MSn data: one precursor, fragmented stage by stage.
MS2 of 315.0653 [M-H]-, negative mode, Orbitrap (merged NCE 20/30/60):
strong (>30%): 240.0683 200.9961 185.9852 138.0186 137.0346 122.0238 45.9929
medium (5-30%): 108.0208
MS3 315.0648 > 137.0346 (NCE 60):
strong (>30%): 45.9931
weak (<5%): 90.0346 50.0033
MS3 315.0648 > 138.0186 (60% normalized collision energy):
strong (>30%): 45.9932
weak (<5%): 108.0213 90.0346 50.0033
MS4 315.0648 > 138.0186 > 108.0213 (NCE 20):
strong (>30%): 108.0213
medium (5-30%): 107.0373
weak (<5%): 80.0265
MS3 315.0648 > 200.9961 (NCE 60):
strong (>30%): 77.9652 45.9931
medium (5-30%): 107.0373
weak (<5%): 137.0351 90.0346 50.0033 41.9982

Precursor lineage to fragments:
C12H15N2O6S- -(C6H10O2)-> C6H5N2O4S-
So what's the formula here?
C12H16N2O6S
Identify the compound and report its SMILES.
CC(C)CC(NS(=O)(=O)c1ccccc1[N+](=O)[O-])C(=O)O
